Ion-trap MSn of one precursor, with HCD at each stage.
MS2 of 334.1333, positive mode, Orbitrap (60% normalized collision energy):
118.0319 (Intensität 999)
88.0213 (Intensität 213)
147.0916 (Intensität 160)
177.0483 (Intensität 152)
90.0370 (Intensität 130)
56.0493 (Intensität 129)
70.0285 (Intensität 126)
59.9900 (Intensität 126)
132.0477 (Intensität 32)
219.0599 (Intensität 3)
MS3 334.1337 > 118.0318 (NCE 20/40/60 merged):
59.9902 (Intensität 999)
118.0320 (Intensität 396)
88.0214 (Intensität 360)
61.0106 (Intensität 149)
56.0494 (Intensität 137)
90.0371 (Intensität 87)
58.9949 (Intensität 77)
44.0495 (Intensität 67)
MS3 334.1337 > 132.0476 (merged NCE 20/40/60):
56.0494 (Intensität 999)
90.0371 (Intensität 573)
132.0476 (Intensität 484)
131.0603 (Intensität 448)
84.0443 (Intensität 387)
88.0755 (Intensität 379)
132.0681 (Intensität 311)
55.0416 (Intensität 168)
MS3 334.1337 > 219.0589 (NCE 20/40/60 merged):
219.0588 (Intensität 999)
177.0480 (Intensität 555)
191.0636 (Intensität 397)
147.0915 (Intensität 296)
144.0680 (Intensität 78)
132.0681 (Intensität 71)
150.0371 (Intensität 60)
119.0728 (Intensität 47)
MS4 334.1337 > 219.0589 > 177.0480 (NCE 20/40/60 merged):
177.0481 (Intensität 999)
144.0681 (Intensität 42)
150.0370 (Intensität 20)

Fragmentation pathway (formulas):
C15H20N5O2S+ -(C11H12N4O)-> C4H8NOS+
C15H20N5O2S+ -(C10H10N4O)-> C5H10NOS+
What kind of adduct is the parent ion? [M+H]+
Molecular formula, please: C15H19N5O2S
Structure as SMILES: Cc1cccc(C)c1-n1nnnc1SCC(=O)N1CCOCC1
